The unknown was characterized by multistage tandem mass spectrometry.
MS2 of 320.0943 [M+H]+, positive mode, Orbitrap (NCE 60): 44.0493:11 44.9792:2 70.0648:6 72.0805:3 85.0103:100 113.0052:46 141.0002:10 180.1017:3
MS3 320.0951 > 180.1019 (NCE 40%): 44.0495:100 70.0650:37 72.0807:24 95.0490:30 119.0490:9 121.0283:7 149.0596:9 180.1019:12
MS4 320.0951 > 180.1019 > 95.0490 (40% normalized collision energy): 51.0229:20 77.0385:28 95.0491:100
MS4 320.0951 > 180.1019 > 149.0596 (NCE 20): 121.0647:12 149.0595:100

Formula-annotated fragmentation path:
C16H18NO4S+ -(C6H4O2S)-> C10H14NO2+ -(C4H7NO)-> C6H7O+
C16H18NO4S+ -(C6H4O2S)-> C10H14NO2+ -(CH5N)-> C9H9O2+
1. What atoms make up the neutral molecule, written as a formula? C16H17NO4S
2. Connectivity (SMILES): CN(CC1COc2ccccc2O1)C(C(=O)O)c1ccsc1
